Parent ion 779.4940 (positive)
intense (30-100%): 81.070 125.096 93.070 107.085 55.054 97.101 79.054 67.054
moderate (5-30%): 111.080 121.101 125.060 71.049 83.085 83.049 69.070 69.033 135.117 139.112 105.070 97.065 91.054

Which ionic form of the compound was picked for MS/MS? [M+H]+
Molecular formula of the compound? C43H70O12
Biosynthetic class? Polyketides > Polyethers > Macrotetrolides
Write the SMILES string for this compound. O1C(=O)C(C)C2CCC(CC(CC)OC(=O)C(C)C3CCC(CC(C)OC(=O)C(C)C4CCC(CC(CC)OC(=O)C(C)C5CCC(CC1CC)O5)O4)O3)O2
Molecule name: Trinactin
Family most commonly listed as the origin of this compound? Streptomycetaceae
Which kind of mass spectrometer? Orbitrap ID-X
Which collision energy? NCE 60%
